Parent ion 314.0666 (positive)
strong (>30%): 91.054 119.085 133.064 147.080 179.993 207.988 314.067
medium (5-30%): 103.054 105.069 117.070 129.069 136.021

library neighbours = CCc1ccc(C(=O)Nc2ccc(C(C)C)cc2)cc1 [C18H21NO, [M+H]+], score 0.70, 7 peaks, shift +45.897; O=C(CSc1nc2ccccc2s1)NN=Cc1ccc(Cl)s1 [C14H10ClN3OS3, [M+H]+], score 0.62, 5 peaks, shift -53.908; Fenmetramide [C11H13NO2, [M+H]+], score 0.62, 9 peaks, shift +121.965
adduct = [M+H]+
neutral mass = 313.0595
candidate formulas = C17H15NOS2 (-0.6 ppm), C11H14F3NO4S (-0.8 ppm), C8H13ClFN5O5 (+1.3 ppm); 28 CHNOPSFCl formulas within 5 ppm
formula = C17H15NOS2
rdbe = 11
name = 2-(1,3-benzothiazol-2-ylsulfanyl)-1-(2,4-dimethylphenyl)ethanone
smiles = Cc1ccc(C(=O)CSc2nc3ccccc3s2)c(C)c1
instrument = Orbitrap ID-X
collision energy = merged NCE 20/30/60
